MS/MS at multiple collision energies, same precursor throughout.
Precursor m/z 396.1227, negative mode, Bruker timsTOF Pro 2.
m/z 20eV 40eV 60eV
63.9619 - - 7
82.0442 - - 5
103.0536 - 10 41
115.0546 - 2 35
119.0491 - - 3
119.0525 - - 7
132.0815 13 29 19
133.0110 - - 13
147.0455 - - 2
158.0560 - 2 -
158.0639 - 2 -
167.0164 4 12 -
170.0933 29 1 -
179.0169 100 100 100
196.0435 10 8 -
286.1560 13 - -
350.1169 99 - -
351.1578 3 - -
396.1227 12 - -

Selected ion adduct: [M+HCOO]-
Major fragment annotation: 350.1169 C16H20N3O4S-; 286.1560 C16H20N3O2-; 196.0435 C9H10NO2S-; 179.0169 C9H7O2S-; 170.0933 C7H12N3O2-; 167.0164 C8H7O2S-; 133.0110 C8H5S-; 132.0815 C9H10N-
Chemical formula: C16H21N3O4S
Top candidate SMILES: CN1CCCC(NC(=O)NCC2CS(=O)(=O)c3ccccc32)C1=O
